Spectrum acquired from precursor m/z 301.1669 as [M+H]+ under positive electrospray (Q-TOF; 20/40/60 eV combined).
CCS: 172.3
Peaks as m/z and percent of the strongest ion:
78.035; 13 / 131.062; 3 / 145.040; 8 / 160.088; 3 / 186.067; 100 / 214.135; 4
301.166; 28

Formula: C16H20N4O2
Smiles: Cc1c(C(=O)N2CCOC(C)(C)C2)cnn1-c1ccccn1
Name: 2,2-dimethyl-4-[5-methyl-1-(pyridin-2-yl)-1H-pyrazole-4-carbonyl]morpholine
